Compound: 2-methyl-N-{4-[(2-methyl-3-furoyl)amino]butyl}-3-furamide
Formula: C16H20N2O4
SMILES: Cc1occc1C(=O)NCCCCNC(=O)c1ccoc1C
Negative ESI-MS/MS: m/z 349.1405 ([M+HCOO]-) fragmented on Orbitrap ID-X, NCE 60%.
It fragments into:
# m/z,int,ion
41.9980,88,CNO-
44.9976,999,
81.0339,84,C5H5O-
124.0397,80,
